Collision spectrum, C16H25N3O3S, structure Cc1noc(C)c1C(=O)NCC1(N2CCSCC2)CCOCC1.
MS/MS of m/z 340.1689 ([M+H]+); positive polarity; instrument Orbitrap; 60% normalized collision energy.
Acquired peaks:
[43.0176,26]
[69.0696,17]
[76.0211,17]
[82.0283,64]
[97.0643,89]
[104.0522,52]
[124.0388,100]
